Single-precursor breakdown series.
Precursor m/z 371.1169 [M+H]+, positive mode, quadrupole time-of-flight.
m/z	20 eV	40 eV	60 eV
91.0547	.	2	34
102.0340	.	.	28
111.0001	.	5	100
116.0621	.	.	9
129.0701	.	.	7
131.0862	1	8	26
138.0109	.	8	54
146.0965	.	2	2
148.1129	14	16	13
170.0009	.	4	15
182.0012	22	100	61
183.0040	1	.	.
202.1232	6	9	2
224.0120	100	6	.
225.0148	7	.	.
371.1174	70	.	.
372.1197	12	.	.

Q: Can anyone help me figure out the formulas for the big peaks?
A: 224.0120 C10H7ClNO3+; 182.0012 C8H5ClNO2+; 170.0009 C7H5ClNO2+; 148.1129 C10H14N+; 138.0109 C7H5ClN+; 131.0862 C10H11+; 102.0340 C7H4N+; 91.0547 C7H7+
Q: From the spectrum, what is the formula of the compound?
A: C20H19ClN2O3
Q: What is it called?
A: 6-chloro-3-[3-(3-methyl-1,2,3,4-tetrahydroisoquinolin-2-yl)-3-oxopropyl]-2,3-dihydro-1,3-benzoxazol-2-one
Q: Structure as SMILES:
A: CC1Cc2ccccc2CN1C(=O)CCn1c(=O)oc2cc(Cl)ccc21
